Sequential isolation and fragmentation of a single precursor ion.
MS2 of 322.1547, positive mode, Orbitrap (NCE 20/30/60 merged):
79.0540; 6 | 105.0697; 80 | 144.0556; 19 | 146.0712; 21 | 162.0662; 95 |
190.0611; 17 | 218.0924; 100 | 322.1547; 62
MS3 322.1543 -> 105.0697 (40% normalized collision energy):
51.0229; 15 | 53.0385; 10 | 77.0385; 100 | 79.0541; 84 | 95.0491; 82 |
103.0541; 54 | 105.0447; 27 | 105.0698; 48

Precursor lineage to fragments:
C19H20N3O2+ -(C11H11N3O2)-> C8H9+
{"adduct": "[M+H]+", "formula": "C19H19N3O2", "smiles": "CCOC(=O)c1nc(NC(C)c2ccccc2)c2ccccc2n1"}
